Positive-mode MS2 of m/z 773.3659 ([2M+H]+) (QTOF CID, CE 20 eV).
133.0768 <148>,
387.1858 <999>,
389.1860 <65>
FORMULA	C20H26N4O2S
FRAGMENTS	133.0768 C8H9N2+
SMILES	Cc1ccc(S(=O)(=O)N2CCC(NCc3cc(C#N)n(C)c3C)CC2)cc1
